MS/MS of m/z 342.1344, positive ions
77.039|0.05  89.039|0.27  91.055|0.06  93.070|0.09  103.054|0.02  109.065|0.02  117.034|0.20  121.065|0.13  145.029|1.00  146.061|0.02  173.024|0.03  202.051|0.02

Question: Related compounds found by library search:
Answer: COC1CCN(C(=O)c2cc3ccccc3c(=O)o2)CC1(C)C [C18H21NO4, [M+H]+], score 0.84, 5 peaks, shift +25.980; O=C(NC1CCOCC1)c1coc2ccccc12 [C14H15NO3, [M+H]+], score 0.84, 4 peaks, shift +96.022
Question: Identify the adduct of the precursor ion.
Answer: [M+H]+
Question: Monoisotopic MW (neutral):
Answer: 341.1263
Question: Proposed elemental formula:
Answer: C19H19NO5
Question: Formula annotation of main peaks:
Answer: 173.024 C10H5O3+; 145.029 C9H5O2+; 121.065 C8H9O+; 117.034 C8H5O+; 93.070 C7H9+; 91.055 C7H7+; 89.039 C7H5+; 77.039 C6H5+
Question: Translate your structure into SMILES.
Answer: COC(=O)C1CC12CCN(C(=O)c1cc3ccccc3c(=O)o1)CC2
Question: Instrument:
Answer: Bruker timsTOF Pro 2
Question: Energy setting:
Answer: 40 eV
Question: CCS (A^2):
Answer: 181.8
